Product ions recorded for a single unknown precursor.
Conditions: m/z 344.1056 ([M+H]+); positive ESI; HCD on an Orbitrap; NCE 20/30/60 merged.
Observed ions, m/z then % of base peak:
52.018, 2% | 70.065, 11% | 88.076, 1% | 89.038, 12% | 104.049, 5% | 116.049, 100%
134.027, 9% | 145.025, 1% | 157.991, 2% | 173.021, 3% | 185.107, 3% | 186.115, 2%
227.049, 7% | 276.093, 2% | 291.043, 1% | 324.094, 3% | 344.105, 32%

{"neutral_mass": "343.0991", "fragments": "116.049 C8H6N+; 89.038 C7H5+; 70.065 C4H8N+", "formula": "C17H17N3O3S", "groups": "nitrile; sulfonamide; benzene ring; pyridine; pyrrolidine", "smiles": "N#Cc1cccc(Cn2cc(S(=O)(=O)N3CCCC3)ccc2=O)c1", "name": "3-{[2-OXO-5-(PYRROLIDINE-1-SULFONYL)-1,2-DIHYDROPYRIDIN-1-YL]METHYL}BENZONITRILE"}
